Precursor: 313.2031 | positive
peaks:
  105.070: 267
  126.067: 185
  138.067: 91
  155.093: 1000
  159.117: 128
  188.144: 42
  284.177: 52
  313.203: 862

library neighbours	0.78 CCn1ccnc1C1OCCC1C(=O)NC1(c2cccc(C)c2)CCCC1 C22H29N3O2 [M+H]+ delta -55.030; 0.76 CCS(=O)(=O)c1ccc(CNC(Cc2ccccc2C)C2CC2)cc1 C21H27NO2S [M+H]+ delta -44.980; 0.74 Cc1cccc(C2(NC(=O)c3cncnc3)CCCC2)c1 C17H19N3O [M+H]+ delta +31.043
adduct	[M+H]+
neutral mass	312.1950
formula	C18H24N4O
smiles	Cc1ccccc1CC(NCc1nnc2n1CCOC2)C1CC1
name	[1-cyclopropyl-2-(2-methylphenyl)ethyl]({5H,6H,8H-[1,2,4]triazolo[3,4-c][1,4]oxazin-3-yl}methyl)amine
instrument	Bruker timsTOF Pro 2
collision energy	20 eV
ccs	175.0
